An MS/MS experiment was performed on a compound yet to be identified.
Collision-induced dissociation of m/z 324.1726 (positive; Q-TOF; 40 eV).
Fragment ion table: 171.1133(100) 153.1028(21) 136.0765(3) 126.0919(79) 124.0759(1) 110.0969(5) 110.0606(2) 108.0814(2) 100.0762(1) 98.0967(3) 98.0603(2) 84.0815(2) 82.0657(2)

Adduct [M+H]+ -> M = 324.1726 - 1.0073 = 323.1653 Da
Of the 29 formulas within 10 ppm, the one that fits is C16H22FN3O3 (+2.5 ppm, RDBE 7).
My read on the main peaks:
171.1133 C8H15N2O2+, loss of C8H8FNO
126.0919 C7H12NO+, loss of C9H11FN2O2
110.0969 C7H12N+, loss of C9H11FN2O3
Substructure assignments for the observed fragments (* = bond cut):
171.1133 *C(C)N1CCCC(O)(C(N)=O)C1
126.0919 *C(C)N1CCCC(*)(O)C1
Formula C16H22FN3O3 - structure Cc1ccc(NC(=O)C(C)N2CCCC(O)(C(N)=O)C2)c(F)c1.
